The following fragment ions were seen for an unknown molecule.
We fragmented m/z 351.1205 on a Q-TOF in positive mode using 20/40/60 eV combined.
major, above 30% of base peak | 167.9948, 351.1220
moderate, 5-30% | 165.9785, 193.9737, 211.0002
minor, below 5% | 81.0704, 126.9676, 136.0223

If [M+H]+ is correct, the neutral compound is 351.1205 - 1.0073 = 350.1132 Da.
Elemental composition C17H22N2O2S2 (+2.7 ppm, RDBE 8), picked from 101 formulas within 10 ppm.
Diagnostic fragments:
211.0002 C8H7N2OS2+, loss of C9H16O
193.9737 C8H4NOS2+, loss of C9H19NO
167.9948 C7H6NS2+, loss of C10H17NO2
165.9785 C7H4NS2+, loss of C10H19NO2
Substructures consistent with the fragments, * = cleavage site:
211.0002 *NC(=O)c1cnc(-c2ccsc2)s1
193.9737 *C(=O)c1cnc(-c2ccsc2)s1
167.9948 *c1cnc(-c2ccsc2)s1
165.9785 *c1cnc(-c2ccsc2)s1
Best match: O=C(NC(CCO)C1CCCCC1)c1cnc(-c2ccsc2)s1 [C17H22N2O2S2]
This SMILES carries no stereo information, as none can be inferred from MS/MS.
